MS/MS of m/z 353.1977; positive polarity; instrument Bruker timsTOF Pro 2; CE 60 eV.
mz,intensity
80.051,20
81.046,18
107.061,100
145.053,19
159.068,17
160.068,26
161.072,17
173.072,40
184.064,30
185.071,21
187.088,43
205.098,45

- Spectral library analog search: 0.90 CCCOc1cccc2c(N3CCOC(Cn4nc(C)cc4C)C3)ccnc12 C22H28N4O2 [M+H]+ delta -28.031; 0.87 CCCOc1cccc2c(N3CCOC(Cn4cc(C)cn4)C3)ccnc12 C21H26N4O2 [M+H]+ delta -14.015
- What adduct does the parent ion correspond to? [M+H]+
- Formulas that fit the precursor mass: C12H26ClFN8O (+0.6 ppm), C20H24N4O2 (+1.4 ppm), C15H25ClN8 (+3.8 ppm), C12H25FN6O5 (+9.6 ppm); 40 CHNOPSFCl formulas within 10 ppm
- From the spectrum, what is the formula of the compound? C20H24N4O2
- Formula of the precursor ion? C20H25N4O2+
- Assigned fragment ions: 187.088 C11H11N2O+, 185.071 C11H9N2O+, 184.064 C11H8N2O+, 173.072 C10H9N2O+, 107.061 C6H7N2+
- Canonical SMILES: CCCOc1cccc2c(N3CCOC(Cn4cccn4)C3)ccnc12
